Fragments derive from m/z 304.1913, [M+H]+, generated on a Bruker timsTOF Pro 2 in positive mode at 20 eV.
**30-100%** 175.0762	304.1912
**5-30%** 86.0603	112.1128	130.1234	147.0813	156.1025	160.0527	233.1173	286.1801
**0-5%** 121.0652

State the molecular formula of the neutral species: C18H25NO3
Compound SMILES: COc1ccccc1C1CC1C(=O)N1CC(C)OC(C)(C)C1
